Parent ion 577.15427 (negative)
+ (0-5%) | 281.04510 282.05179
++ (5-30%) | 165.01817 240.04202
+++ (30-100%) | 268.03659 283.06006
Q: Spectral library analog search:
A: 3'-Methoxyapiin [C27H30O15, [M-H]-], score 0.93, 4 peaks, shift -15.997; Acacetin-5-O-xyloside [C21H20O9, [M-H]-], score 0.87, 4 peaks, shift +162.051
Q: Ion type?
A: [M-H]-
Q: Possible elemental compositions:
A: C32H32ClO6P (-1.7 ppm), C19H25F3N10O6S (-2.7 ppm), C27H30O14 (-3.5 ppm); 400 CHNOPSFCl formulas within 5 ppm
Q: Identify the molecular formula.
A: C27H30O14
Q: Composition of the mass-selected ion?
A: C27H29O14-
Q: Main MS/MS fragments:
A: 283.06006 C16H11O5-; 282.05179 C16H10O5-; 268.03659 C15H8O5-; 240.04202 C14H8O4-
Q: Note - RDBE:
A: 13
Q: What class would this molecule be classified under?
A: Phenylpropanoids and polyketides / Flavonoids
Q: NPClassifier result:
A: Shikimates and Phenylpropanoids > Flavonoids
Q: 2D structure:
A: COc1cc(OC2OC(COC3OCC(O)C(O)C3O)C(O)C(O)C2O)c2c(=O)cc(-c3ccc(O)cc3)oc2c1
Q: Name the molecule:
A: Yuankanin
Q: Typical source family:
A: Thymelaeaceae
Q: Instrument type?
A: Orbitrap ID-X
Q: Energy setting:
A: 60% (normalized)
